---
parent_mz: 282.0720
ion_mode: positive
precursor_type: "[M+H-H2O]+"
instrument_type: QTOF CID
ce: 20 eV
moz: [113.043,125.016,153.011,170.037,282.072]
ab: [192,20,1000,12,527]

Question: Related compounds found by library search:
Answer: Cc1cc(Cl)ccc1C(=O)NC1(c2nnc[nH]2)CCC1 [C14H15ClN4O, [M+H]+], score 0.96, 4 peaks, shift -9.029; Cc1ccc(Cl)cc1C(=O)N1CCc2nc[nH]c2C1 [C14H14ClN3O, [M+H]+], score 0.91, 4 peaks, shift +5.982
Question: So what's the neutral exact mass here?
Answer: 299.0747
Question: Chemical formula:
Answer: C14H18ClNO2S
Question: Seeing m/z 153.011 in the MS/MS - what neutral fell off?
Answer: C6H11NS
Question: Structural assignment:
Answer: Cc1ccc(C(=O)NCC2(O)CCSCC2)cc1Cl
